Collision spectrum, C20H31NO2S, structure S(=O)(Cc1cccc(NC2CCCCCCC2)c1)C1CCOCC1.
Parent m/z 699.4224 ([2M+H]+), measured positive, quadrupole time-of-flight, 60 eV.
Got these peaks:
106.066(999)
216.175(289)
240.106(138)
111.117(35)
Collision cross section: 270.2
